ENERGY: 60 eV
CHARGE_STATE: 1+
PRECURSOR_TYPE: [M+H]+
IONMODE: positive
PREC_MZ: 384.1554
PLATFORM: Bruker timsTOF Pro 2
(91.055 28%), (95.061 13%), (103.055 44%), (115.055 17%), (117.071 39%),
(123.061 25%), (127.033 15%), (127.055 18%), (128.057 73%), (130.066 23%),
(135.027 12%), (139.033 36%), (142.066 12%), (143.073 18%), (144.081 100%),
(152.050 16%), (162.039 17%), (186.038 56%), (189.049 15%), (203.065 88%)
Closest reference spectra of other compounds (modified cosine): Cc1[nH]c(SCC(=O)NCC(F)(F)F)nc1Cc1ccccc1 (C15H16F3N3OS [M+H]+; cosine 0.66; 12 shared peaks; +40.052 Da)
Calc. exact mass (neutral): 383.1468
Possible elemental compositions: C26H19F2N (-1.1 ppm), C21H22FN3OS (+3.6 ppm), C12H26Cl2F3N5O (+3.8 ppm), C10H19F6N7O2 (-6.1 ppm); 100 CHNOPSFCl formulas within 10 ppm
Which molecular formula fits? C21H22FN3OS
Label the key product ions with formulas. 152.050 C11H6N+; 144.081 C10H10N+; 143.073 C10H9N+; 142.066 C10H8N+; 139.033 C6H7N2S+; 127.033 C5H7N2S+; 123.061 C8H8F+; 95.061 C5H7N2+
Give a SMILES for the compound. Cc1[nH]c(SCC(=O)NCCc2ccccc2F)nc1Cc1ccccc1
